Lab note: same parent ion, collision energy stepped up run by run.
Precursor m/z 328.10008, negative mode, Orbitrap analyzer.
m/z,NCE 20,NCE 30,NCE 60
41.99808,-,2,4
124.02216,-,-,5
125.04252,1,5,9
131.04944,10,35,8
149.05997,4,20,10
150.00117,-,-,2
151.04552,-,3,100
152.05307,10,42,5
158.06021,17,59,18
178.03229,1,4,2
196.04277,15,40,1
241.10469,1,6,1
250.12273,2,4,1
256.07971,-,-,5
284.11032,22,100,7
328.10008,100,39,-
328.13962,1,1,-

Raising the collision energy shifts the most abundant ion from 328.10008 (C18H18NO3S-) to 151.04552 (C8H9NS-).
So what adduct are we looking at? [M-H]-. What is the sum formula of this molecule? C18H19NO3S. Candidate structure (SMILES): c12c(sc(NC(=O)CCc3ccccc3)c1C(=O)O)CCCC2.
